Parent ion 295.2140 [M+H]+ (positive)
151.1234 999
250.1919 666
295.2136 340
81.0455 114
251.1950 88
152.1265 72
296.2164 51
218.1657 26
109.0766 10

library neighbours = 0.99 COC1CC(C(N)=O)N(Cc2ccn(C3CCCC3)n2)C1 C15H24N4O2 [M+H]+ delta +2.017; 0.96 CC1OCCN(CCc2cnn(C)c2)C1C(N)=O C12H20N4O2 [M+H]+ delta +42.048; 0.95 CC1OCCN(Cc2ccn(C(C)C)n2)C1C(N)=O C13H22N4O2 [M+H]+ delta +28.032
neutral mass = 294.2056
formula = C15H26N4O2
neutral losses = CH3NO (formamide (or NH3 + CO)) to 250.1919
smiles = NC(=O)C1CC(OC)CN1Cc1ccn(C(CC)CC)n1
instrument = Bruker timsTOF Pro 2
collision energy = 20 eV
ccs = 171.2
